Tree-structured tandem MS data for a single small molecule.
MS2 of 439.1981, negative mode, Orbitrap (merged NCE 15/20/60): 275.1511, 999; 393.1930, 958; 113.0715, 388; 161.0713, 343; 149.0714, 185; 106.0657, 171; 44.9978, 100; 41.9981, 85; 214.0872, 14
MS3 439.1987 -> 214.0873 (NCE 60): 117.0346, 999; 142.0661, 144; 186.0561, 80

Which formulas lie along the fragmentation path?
C23H27N4O5- -(C10H15N3O3)-> C13H12NO2-
Q: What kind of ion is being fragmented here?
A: [M+HCOO]-
Q: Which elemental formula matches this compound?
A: C22H26N4O3
Q: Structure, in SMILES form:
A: N(Cc1cccnc1)C(=O)CCNC(=O)C1CCCN1C(=O)Cc1ccccc1
